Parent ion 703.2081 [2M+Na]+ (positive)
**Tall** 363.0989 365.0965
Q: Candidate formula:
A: C18H17ClN4O
Q: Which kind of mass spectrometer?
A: Bruker timsTOF Pro 2
Q: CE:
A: 20 eV
Q: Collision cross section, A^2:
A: 254.8
